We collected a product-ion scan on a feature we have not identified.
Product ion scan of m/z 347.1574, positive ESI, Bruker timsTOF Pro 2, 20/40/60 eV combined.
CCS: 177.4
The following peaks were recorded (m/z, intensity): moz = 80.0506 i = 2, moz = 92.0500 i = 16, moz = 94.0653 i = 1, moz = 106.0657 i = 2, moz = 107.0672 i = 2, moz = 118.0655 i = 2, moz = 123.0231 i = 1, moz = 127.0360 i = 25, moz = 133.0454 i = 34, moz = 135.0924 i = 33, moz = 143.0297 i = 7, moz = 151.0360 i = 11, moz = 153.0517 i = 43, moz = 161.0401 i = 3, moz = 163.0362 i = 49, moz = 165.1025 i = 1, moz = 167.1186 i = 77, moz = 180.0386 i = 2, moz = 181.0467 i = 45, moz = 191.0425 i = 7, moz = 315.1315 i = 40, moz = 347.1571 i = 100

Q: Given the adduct [M+H]+, what is the neutral mass? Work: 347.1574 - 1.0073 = 346.1501 Da.
The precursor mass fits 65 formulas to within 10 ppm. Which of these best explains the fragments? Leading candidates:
C16H21F3N2O3 -0.9 ppm, 73%
C19H20F2N2O2 +2.4 ppm, 99%
C13H22N4O7 +3.7 ppm, 59%
With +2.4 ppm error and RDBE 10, C19H20F2N2O2 fits the fragments better than the alternatives.
Product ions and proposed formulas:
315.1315 C18H17F2N2O+, loss of methanol (CH4O)
181.0467 C10H7F2O+, loss of C9H14N2O
163.0362 C10H5F2+, loss of C9H16N2O2
161.0401 C10H6FO+, loss of C9H15FN2O
153.0517 C9H7F2+, loss of C10H14N2O2
151.0360 C9H5F2+, loss of C10H16N2O2
143.0297 C10H4F+, loss of C9H17FN2O2
127.0360 C7H5F2+, loss of C12H16N2O2
92.0500 C6H6N+, loss of C13H15F2NO2
Fragmentation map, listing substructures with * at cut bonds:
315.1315 *CCN(Cc1ccccn1)C(=O)C1CC1c1ccc(F)cc1F
181.0467 *C(=O)C1CC1c1ccc(F)cc1F
153.0517 *C1CC1c1ccc(F)cc1F
151.0360 *C1CC1c1ccc(F)cc1F
The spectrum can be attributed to 2-(2,4-difluorophenyl)-N-(2-methoxyethyl)-N-[(pyridin-2-yl)methyl]cyclopropane-1-carboxamide, C19H20F2N2O2, COCCN(Cc1ccccn1)C(=O)C1CC1c1ccc(F)cc1F.
